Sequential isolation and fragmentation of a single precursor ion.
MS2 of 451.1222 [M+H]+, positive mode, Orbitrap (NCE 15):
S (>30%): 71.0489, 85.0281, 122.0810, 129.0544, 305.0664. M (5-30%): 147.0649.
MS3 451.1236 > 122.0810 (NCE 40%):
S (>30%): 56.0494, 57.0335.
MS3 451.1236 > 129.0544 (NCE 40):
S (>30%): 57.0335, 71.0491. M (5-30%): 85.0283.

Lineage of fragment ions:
C21H23O11+ -(C15H14O8)-> C6H9O3+
Chemical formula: C21H22O11. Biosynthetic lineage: Shikimates and Phenylpropanoids / Flavonoids / Dihydroflavonols. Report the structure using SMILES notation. CC1OC(OC2C(=O)c3c(O)cc(O)cc3OC2c2ccc(O)c(O)c2)C(O)C(O)C1O. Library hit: Astilbin. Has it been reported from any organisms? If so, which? Smilax glabra, Vitis vinifera, among others.
